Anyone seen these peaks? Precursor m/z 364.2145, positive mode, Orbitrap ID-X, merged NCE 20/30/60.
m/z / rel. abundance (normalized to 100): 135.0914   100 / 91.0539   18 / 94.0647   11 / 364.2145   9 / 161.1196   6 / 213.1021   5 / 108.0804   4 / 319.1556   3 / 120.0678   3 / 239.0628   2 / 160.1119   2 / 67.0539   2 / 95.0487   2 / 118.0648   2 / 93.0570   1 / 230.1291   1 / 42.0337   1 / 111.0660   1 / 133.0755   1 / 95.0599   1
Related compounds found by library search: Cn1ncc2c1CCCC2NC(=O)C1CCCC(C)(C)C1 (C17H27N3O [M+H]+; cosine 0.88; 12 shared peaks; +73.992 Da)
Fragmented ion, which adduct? [M+H]+
What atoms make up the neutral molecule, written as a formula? C21H25N5O
Top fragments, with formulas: 213.1021 C13H13N2O+, 135.0914 C8H11N2+, 108.0804 C7H10N+, 94.0647 C6H8N+, 91.0539 C7H7+
Candidate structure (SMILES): CCc1c(C(=O)NC2CCCc3nn(C)cc32)cnn1Cc1ccccc1
